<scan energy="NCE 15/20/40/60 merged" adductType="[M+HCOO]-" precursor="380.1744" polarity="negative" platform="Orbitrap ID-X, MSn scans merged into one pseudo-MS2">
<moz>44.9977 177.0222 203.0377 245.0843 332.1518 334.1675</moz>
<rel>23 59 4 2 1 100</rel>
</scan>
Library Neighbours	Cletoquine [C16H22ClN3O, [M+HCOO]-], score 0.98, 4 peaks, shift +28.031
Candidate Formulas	C18H26ClN3O (-0.7 ppm), C13H26ClF4N3 (+3.2 ppm), C11H23ClFN9 (+3.9 ppm); 13 CHNOPSFCl formulas within 5 ppm
Formula	C18H26ClN3O
Fragments	334.1675 C18H25ClN3O-; 203.0377 C11H8ClN2-; 177.0222 C9H6ClN2-
Class	Organoheterocyclic compounds > Quinolines and derivatives > Aminoquinolines and derivatives
Groups	alcohol; tertiary amine; benzene ring; pyridine; aryl chloride
Name	Hydroxychloroquine
Smiles	CCN(CCO)CCCC(C)Nc1ccnc2cc(Cl)ccc12
